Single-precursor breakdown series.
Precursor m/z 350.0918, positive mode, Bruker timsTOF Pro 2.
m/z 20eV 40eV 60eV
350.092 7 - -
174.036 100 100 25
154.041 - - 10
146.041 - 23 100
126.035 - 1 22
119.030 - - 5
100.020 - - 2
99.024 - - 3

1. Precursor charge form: [M+H]+
2. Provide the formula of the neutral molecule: C17H11F4N3O
3. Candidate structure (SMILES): N(CC(F)(F)F)(C(=O)c1cc(F)cc2cccnc12)c1ccccn1
